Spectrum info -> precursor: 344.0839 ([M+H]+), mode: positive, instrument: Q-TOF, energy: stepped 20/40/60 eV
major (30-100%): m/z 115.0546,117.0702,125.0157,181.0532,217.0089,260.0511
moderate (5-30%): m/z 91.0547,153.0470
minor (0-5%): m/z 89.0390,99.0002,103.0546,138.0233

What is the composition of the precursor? C14H19ClN3O3S+. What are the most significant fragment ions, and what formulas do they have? 260.0511 C11H15ClNO2S+, 217.0089 C9H10ClO2S+, 153.0470 C9H10Cl+, 125.0157 C7H6Cl+, 117.0702 C9H9+, 115.0546 C9H7+, 103.0546 C8H7+, 91.0547 C7H7+. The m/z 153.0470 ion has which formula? C9H10Cl+. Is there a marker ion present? 125.0157 = chlorobenzyl; 91.0547 = benzyl/tropylium. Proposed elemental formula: C14H18ClN3O3S. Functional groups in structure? sulfonamide; benzene ring; aryl chloride. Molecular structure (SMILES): Cc1nc(CN(C)S(=O)(=O)c2cc(C(C)C)ccc2Cl)no1.
